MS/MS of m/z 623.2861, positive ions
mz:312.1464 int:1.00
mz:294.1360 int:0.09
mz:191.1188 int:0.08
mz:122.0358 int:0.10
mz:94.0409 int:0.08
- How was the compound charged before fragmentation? [2M+H]+
- Determine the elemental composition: C16H17N5O2
- Deduce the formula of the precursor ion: C32H35N10O4+
- Key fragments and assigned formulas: 312.1464 C16H18N5O2+, 294.1360 C16H16N5O+, 191.1188 C11H15N2O+, 122.0358 C5H4N3O+, 94.0409 C4H4N3+
- Structure, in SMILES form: n1ccnc(N)c1C(=O)Nc1ccc(N2CCCC2=O)c(C)c1
- Instrument: Bruker timsTOF Pro 2
- Which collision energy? 20/40/60 eV combined
- Collision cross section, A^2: 242.1
